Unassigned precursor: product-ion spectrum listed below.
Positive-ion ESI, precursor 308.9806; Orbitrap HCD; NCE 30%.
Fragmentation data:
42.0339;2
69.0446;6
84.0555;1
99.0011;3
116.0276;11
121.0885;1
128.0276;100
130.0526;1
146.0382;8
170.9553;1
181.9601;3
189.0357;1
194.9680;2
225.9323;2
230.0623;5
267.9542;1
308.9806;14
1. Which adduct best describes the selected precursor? [M+H]+
2. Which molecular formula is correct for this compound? C11H9BrN4S
3. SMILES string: n1nc(C)n2c1SCC(c1ccc(Br)cc1)=N2
